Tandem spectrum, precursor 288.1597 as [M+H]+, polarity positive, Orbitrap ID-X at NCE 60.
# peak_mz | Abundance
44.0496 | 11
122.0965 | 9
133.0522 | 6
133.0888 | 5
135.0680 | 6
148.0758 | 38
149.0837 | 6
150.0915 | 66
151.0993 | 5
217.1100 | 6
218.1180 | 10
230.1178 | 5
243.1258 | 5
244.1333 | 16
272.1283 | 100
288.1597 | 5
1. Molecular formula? C17H21NO3
2. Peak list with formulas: 272.1283 C16H18NO3+; 244.1333 C15H18NO2+; 150.0915 C9H12NO+; 148.0758 C9H10NO+; 44.0496 C2H6N+
3. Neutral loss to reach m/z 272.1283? CH4
4. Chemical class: Organoheterocyclic compounds > Pyrrolidines > Phenylpyrrolidines
5. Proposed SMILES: COc1ccc(C23CCC(=O)C=C2N(C)CC3)cc1OC
6. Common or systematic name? D7-Mesembrenone
